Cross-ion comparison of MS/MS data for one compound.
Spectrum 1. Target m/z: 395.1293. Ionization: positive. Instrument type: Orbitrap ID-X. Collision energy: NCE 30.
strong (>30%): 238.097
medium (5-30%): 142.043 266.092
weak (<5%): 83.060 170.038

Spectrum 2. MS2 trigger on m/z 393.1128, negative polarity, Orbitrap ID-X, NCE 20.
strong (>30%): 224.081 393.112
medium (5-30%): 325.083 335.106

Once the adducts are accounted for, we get 394.1220 from 395.1293 as [M+H]+, 394.1201 from 393.1128 as [M-H]-.
Which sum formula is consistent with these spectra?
C19H18N6O2S
Determine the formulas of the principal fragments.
from the [M-H]- precursor, 335.106 C17H15N6S-; 224.081 C13H10N3O-
Structure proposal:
s1c(CC)nnc1NC(=O)COc1ccc(C)cc1-n1nc2ccccc2n1
